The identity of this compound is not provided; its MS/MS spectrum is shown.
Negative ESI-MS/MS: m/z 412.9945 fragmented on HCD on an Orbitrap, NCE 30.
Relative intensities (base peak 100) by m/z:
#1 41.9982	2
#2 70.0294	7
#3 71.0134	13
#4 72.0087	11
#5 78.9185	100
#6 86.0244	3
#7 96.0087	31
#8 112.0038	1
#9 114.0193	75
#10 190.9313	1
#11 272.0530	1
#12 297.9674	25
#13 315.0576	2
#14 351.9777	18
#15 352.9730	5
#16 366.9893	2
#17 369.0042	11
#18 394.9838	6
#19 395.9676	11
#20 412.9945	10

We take [M-H]-, so the intact neutral weighs 412.9945 + 1.0073 = 414.0018 Da.
Allowing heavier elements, C16H13BrF2N2O4 fits at -2.2 ppm (RDBE 10).
Reading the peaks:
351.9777 C15H9BrF2NO2-, loss of CH3NO2
114.0193 C4H4NO3-, loss of C12H8BrF2NO
96.0087 C4H2NO2-, loss of C12H10BrF2NO2
78.9185 Br-, loss of C16H12F2N2O4; bromide
71.0134 C3H3O2-, loss of C13H9BrF2N2O2
Correct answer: Fc1cc(Oc2ccc(NC(=O)CC(N)C(=O)O)cc2)c(Br)cc1F with formula C16H13BrF2N2O4
